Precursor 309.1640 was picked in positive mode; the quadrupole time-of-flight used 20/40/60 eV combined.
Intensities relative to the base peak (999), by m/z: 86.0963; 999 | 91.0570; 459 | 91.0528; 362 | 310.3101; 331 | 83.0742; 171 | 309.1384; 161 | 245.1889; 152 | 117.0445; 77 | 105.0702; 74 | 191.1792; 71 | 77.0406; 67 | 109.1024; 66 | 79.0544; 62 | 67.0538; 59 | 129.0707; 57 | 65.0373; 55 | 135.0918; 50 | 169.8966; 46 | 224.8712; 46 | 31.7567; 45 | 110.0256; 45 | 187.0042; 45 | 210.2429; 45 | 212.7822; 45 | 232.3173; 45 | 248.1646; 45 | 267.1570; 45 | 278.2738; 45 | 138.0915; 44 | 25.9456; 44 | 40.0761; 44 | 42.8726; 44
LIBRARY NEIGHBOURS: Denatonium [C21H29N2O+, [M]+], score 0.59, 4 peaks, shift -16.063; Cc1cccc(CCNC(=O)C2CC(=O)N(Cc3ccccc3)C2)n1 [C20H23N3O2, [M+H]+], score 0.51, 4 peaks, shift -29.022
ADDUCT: [M+H]+
CANDIDATE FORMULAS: C16H24N2O2S (+2.8 ppm), C15H26ClFO3 (+4.1 ppm), C13H22F2N2O4 (+6.4 ppm), C18H22F2O2 (-6.7 ppm); 26 CHNOPSFCl formulas within 10 ppm
FORMULA: C16H24N2O2S
SMILES: CCCC(C#N)N(C)S(=O)(=O)c1ccccc1C(C)(C)C
NAME: 2-tert-butyl-N-(1-cyanobutyl)-N-methylbenzene-1-sulfonamide
